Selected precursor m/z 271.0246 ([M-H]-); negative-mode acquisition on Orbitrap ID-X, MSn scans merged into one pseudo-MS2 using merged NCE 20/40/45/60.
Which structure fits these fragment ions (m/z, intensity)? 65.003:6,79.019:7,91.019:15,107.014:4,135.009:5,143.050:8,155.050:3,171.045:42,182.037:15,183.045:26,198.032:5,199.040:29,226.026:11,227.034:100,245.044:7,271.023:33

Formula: C14H8O6
Class: 1-benzopyrans
Smiles: c12c(O)cc(C(=O)O)cc1oc1ccc(O)cc1c2=O
